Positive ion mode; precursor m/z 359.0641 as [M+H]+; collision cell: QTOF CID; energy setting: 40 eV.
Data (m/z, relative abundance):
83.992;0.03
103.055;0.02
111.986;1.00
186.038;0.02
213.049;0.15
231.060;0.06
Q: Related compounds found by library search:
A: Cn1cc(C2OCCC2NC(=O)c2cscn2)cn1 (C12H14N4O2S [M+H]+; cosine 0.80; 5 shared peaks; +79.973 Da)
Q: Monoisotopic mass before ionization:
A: 358.0558
Q: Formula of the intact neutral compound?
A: C16H14N4O2S2
Q: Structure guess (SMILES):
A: O=C(NCC(NC(=O)c1cscn1)c1ccccc1)c1cscn1
